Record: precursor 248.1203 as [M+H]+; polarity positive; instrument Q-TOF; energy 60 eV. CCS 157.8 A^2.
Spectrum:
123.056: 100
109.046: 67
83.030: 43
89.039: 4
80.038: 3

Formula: C13H14FN3O
Smiles: Cc1cc(C(=O)NCc2cccc(F)c2)nn1C
